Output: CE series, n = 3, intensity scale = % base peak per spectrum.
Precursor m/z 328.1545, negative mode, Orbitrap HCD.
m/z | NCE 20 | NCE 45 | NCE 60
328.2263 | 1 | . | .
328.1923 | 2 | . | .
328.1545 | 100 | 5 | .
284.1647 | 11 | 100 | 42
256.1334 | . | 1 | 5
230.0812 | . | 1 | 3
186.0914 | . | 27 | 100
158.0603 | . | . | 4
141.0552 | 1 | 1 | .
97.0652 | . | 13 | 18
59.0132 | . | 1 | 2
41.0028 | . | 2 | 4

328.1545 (C19H22NO4-) dominates at low energy and 186.0914 (C12H12NO-) at high energy.
1. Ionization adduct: [M-H]-
2. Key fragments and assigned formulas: 284.1647 C18H22NO2-; 186.0914 C12H12NO-; 97.0652 C6H9O-
3. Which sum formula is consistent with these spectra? C19H23NO4
4. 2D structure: C(C(=O)O)C(C)(C)CC(=O)Nc1ccc2oc3c(c2c1)CCCC3
5. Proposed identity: 3,3-dimethyl-5-oxo-5-(6,7,8,9-tetrahydrodibenzo[b,d]furan-2-ylamino)pentanoic acid
